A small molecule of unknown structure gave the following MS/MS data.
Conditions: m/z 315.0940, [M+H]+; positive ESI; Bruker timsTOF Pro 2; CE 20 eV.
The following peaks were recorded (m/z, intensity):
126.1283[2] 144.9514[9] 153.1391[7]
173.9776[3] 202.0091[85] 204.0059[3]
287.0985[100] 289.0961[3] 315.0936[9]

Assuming [M+H]+, what neutral mass results? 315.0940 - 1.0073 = 314.0867 Da.
Formula: C14H19ClN2O2S, +3.7 ppm, RDBE 6 (one of 66 candidates at 10 ppm).
Breaking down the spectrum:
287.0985 C13H20ClN2OS+, loss of carbon monoxide (CO)
202.0091 C8H9ClNOS+, loss of C6H11NO
153.1391 C9H17N2+, loss of C5H3ClO2S
144.9514 C5H2ClOS+, loss of C9H18N2O
Observed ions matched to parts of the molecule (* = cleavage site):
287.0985 *NCCCN(C(=O)c1cc(Cl)cs1)C(*)CC(C)C
202.0091 *CCCN(*)C(=O)c1cc(Cl)cs1
144.9514 *C(=O)c1cc(Cl)cs1
Hence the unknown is CC(C)CC1C(=O)NCCCN1C(=O)c1cc(Cl)cs1, corresponding to C14H19ClN2O2S.
